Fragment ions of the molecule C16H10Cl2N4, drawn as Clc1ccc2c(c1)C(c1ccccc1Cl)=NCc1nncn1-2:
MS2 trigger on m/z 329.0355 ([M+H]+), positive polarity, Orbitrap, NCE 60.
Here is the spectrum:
138.010 290 C7H5ClN+
139.005 39
157.063 61 C9H7N3+
163.006 27 C8H4ClN2+
165.021 121
190.016 64 C9H5ClN3+
190.065 141 C14H8N+
192.031 24 C9H7ClN3+
225.034 24 C14H8ClN+
231.079 36
238.041 28
239.037 999
266.049 87
267.055 39
272.998 27
274.006 57
275.014 70
294.066 139 C16H11ClN4+
301.016 861
